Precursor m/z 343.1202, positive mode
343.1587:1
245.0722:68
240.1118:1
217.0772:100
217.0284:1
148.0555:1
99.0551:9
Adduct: [M+H]+
Neutral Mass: 342.1128
Candidate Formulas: C17H15FN4O3 (+0.3 ppm), C9H17ClF2N8O2 (-0.5 ppm), C10H20F5N2O3P (-0.7 ppm), C13H20F2O8 (+0.9 ppm), C16H22O6S (-2.3 ppm); 38 CHNOPSFCl formulas within 5 ppm
Formula: C17H15FN4O3
Precursor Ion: C17H16FN4O3+
Rdbe: 12
Smiles: Cc1cc(NC(=O)C(C)n2nc(-c3ccc(F)cc3)ccc2=O)on1
Instrument: Orbitrap ID-X
Collision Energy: NCE 30%
